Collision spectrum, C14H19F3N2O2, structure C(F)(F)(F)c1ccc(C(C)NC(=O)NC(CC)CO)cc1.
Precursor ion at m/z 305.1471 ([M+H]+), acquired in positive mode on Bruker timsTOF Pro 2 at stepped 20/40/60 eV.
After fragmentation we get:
abundant (over 30%)	90.092	133.046
less abundant (5 to 30%)	153.052	173.058	305.148
CCS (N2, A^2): 166.7
